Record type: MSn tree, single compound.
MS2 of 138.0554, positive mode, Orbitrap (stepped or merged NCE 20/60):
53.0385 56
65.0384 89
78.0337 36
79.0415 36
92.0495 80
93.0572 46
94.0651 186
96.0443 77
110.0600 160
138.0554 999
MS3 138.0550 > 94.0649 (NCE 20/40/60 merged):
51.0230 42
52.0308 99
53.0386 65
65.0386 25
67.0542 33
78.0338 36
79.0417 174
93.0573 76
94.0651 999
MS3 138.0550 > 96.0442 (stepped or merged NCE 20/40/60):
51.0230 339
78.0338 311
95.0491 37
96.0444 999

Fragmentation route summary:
C7H8NO2+ -(CO2)-> C6H8N+
C7H8NO2+ -(C2H2O)-> C5H6NO+
Q: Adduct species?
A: [M]+
Q: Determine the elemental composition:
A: C7H8NO2+
Q: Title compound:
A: Trigonelline
Q: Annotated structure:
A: C[n+]1cccc(C(=O)O)c1
